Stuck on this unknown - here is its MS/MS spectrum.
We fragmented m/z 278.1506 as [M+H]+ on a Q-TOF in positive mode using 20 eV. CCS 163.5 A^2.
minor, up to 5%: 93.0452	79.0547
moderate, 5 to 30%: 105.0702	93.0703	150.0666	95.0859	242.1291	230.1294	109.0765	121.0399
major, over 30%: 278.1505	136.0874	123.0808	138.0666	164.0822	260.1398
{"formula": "C14H19N3O3", "smiles": "Cc1cc(C(=O)NC2CC(O)C23CCOCC3)ncn1"}
